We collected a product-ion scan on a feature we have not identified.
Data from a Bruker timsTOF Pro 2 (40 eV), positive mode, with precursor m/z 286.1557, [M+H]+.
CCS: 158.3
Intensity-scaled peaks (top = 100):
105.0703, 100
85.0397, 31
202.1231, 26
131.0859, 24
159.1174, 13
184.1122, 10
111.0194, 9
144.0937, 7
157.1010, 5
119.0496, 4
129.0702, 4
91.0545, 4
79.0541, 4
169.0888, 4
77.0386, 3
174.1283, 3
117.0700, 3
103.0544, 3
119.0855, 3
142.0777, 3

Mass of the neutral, [M+H]+ basis: 286.1557 - 1.0073 = 285.1484 Da
Neutral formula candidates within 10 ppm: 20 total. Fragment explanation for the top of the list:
C13H20FN3O3 -1.6 ppm, 82%
C7H21FN7O2P +2.1 ppm, 90%
C16H19N3O2 +2.4 ppm, 100%
C9H16FN9O +7.9 ppm, 96%
Scoring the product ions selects C16H19N3O2 (mass error +2.4 ppm, RDBE 9).
Taking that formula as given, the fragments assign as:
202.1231 C13H16NO+, loss of C3H4N2O
159.1174 C12H15+, loss of C4H5N3O2
131.0859 C10H11+, loss of C6H9N3O2
105.0703 C8H9+, loss of C8H11N3O2
85.0397 C3H5N2O+, loss of C13H15NO
Confirmed: Cc1ccc(CC2CCCN2C(=O)Nc2ccon2)cc1 (C16H19N3O2).
